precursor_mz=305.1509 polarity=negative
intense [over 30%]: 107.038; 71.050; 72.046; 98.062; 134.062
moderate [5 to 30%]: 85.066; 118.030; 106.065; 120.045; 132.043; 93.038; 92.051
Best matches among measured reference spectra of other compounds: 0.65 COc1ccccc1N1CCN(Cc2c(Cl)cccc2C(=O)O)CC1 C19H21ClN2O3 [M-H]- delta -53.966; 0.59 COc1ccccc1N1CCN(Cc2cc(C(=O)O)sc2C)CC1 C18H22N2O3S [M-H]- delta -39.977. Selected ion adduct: [M-H]-. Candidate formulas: C16H22N2O4 (+0.7 ppm), C13H23FN2O5 (-3.0 ppm), C9H19FN8O3 (+5.8 ppm), C15H25F2O2P (+7.0 ppm); 24 CHNOPSFCl formulas within 10 ppm. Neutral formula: C16H22N2O4. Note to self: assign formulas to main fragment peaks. 134.062 C8H8NO-, 118.030 C7H4NO-, 107.038 C6H5NO-, 98.062 C5H8NO-, 72.046 C3H6NO-. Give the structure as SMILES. COc1ccccc1N1CCC(NC(=O)C(C)C(=O)O)CC1. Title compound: 2-{[1-(2-methoxyphenyl)piperidin-4-yl]carbamoyl}-2-methylacetic acid. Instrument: Bruker timsTOF Pro 2. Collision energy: 60 eV. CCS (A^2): 178.8.
